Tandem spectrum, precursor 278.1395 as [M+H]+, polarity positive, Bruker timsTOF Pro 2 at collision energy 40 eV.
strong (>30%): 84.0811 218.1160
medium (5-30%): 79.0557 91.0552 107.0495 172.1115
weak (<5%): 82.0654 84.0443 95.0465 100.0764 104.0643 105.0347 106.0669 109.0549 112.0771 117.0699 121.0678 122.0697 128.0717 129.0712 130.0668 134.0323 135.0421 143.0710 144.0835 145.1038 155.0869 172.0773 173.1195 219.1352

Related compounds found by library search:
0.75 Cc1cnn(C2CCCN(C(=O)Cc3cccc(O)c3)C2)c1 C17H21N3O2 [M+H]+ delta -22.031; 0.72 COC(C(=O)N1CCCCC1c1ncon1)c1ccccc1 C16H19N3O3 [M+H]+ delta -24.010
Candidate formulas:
C15H19NO4 (+2.9 ppm), C10H20ClN5O2 (+6.0 ppm), C16H20FNS (+7.8 ppm), C15H20ClN3 (-8.5 ppm); 16 CHNOPSFCl formulas within 10 ppm
Neutral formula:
C15H19NO4
Which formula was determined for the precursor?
C15H20NO4+
Motif-indicating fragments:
91.0552 = benzyl/tropylium; 84.0811 = tetrahydropyridinium (piperidine type)
Putative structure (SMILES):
COC(C(=O)N1CCCCC1C(=O)O)c1ccccc1
Substance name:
1-(2-methoxy-2-phenylacetyl)piperidine-2-carboxylic acid
